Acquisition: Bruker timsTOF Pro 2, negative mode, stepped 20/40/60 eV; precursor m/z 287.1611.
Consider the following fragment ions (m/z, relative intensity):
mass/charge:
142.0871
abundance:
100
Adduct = [M-H]-
Candidate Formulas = C13H24N2O5 (-0.5 ppm), C9H20F4N6 (-0.6 ppm), C16H29ClS (+1.8 ppm), C19H22F2 (-2.0 ppm), C9H20N8O3 (+8.8 ppm); 15 CHNOPSFCl formulas within 10 ppm
Formula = C13H24N2O5
Fragments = 142.0871 C7H12NO2-
Smiles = COCC(COC)NC(=O)N1CCC(C)C(C(=O)O)C1
